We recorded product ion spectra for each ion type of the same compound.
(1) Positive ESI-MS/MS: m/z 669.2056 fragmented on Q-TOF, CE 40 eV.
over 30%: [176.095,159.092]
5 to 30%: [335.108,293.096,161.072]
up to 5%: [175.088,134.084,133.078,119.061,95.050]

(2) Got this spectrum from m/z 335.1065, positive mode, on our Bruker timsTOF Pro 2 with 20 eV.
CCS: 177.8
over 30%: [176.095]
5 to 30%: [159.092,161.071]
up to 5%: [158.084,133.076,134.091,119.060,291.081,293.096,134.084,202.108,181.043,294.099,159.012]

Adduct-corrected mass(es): 334.0992 from 669.2056 as [2M+H]+, 334.0992 from 335.1065 as [M+H]+.
Question: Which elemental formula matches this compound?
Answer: C16H18N2O4S
Question: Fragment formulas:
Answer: from the [M+H]+ precursor, 176.095 C10H12N2O+; 161.071 C9H9N2O+; 159.092 C10H11N2+; 158.084 C10H10N2+; 133.076 C8H9N2+
Question: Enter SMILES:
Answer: Cc1cc(S(=O)(=O)N2c3ccccc3NC(=O)CC2C)c(C)o1
Question: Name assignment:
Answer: 5-[(2,5-dimethylfuran-3-yl)sulfonyl]-4-methyl-2,3,4,5-tetrahydro-1H-1,5-benzodiazepin-2-one
